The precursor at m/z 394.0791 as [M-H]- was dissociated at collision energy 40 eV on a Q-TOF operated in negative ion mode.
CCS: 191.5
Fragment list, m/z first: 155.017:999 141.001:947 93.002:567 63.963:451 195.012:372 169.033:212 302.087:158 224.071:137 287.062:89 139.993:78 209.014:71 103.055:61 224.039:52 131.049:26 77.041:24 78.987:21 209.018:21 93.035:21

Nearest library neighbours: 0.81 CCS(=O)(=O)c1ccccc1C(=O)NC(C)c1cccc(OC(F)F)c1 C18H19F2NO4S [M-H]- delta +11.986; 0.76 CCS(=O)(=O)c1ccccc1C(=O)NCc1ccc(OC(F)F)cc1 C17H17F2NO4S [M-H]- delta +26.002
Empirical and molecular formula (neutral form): C18H21NO5S2
Give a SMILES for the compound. CCS(=O)(=O)c1ccccc1C(=O)NC(C)c1ccc(S(C)(=O)=O)cc1
